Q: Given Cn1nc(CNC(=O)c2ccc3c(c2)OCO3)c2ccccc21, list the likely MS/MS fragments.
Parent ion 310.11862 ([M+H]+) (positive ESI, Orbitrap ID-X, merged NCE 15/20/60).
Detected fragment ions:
+++ > 30 %: 145.07580 [C9H9N2+]. ++ 5–30 %: 91.05434 [C7H7+],118.06541 [C8H8N+],149.02354 [C8H5O3+],310.11859 [C17H16N3O3+].
